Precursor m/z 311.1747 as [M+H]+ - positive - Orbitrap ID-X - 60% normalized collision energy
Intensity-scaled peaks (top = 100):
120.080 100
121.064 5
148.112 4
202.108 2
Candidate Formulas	C14H23ClN6 (+0.5 ppm), C14H22F4N2O (+1.9 ppm), C19H22N2O2 (-2.3 ppm), C12H27FN4S2 (+4.2 ppm); 12 CHNOPSFCl formulas within 5 ppm
Formula	C19H22N2O2
Smiles	CC(=O)Nc1ccc(Cc2ccc(C)c(NC(C)=O)c2)cc1C
Name	N-{4-[3-(acetylamino)-4-methylbenzyl]-2-methylphenyl}acetamide
